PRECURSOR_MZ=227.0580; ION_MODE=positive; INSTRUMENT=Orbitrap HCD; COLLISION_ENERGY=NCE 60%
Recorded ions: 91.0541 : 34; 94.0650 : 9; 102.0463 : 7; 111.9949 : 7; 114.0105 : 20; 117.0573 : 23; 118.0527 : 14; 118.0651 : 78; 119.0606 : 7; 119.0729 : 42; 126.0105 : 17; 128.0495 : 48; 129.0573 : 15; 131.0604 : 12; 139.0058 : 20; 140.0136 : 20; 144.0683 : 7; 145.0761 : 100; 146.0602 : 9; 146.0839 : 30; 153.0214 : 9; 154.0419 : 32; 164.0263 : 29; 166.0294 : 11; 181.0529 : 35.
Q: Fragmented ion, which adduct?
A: [M+H]+
Q: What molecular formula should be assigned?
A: C10H11ClN2O2
Q: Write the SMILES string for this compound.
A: O=C(O)c1ccc(Cl)c(N2CCCC2)n1
Q: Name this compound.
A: 5-Chloro-6-pyrrolidin-1-ylpyridine-2-carboxylic acid
